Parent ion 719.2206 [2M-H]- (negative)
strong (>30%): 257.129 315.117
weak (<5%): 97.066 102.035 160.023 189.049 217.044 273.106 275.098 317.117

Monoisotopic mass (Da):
360.1144
Best-fit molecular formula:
C18H20N2O4S
Precursor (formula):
C36H39N4O8S2-
Compound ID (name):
2-(3-{[(1-hydroxycyclohexyl)formamido]methyl}phenyl)-1,3-thiazole-4-carboxylic acid
Elucidated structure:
O=C(O)c1csc(-c2cccc(CNC(=O)C3(O)CCCCC3)c2)n1
Which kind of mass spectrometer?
Bruker timsTOF Pro 2
Collision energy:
60 eV
Collision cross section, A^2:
256.7
